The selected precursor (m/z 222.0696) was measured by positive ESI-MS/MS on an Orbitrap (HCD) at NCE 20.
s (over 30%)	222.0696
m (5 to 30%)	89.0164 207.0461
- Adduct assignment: [M+H]+
- Formula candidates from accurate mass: C10H11N3OS (+0.2 ppm), C9H13ClFNO2 (+2.0 ppm), C8H13FNO3P (+2.8 ppm), C7H12FN3O2S (-5.0 ppm)
- What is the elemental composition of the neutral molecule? C10H11N3OS
- Can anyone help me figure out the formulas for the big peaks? 207.0461 C9H9N3OS+
- Hydrogen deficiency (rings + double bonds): 7
- Best-matching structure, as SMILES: COc1ccccc1-c1nc(SC)n[nH]1
